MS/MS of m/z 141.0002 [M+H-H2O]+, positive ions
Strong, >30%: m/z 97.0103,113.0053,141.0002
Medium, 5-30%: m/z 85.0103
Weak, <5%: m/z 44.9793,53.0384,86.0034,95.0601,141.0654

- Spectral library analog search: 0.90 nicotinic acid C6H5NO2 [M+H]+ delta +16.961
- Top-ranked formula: C6H6O3S
- What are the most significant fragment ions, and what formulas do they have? 113.0053 C5H5OS+, 97.0103 C5H5S+, 85.0103 C4H5S+
- Compute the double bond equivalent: 4
- Instrument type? Orbitrap ID-X
- Collision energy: NCE 20
